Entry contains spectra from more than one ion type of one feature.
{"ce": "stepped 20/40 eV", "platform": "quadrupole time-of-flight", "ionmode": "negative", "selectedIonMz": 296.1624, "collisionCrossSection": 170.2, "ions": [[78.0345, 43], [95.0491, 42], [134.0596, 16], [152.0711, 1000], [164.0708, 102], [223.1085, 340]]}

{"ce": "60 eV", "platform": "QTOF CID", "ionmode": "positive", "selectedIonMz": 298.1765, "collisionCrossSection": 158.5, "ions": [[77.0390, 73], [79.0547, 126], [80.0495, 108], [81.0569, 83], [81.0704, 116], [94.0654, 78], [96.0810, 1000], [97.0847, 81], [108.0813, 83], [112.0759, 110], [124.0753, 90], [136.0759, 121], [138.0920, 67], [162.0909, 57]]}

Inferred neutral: 297.1697 from 296.1624 as [M-H]-; 297.1692 from 298.1765 as [M+H]+
Formula: C14H23N3O4
Fragments: from the [M-H]- precursor, 223.1085 C11H15N2O3-, 164.0708 C9H10NO2-, 152.0711 C8H10NO2-, 95.0491 C6H7O-, 78.0345 C5H4N-
Smiles: CNC(=O)CC1(O)CCCN(C(=O)C2CN(C(C)=O)C2)C1
